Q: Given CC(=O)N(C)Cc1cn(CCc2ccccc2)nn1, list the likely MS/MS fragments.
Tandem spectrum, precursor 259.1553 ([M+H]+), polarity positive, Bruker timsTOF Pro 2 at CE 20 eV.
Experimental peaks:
medium | 103.055 [C8H7+], 131.086, 189.139, 259.156 [C14H19N4O+]
large | 91.055 [C7H7+], 105.070 [C8H9+], 158.097, 217.145 [C12H17N4+]
